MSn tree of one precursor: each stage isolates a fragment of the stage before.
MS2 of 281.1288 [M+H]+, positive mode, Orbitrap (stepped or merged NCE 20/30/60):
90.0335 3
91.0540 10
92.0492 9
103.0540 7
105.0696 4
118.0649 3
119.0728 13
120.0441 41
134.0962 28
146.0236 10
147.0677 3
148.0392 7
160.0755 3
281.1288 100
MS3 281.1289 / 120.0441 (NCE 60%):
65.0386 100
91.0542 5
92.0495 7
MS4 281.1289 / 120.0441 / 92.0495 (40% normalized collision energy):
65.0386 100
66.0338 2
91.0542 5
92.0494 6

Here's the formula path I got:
C17H17N2O2+, minus C10H11NO gives C7H6NO+, minus CO gives C6H6N+
formula: C17H16N2O2
class: Organoheterocyclic compounds > Benzodiazepines > 1,4-benzodiazepines
smiles: CN1C(=O)c2ccccc2NC(=O)C1Cc1ccccc1
name: cyclopeptine
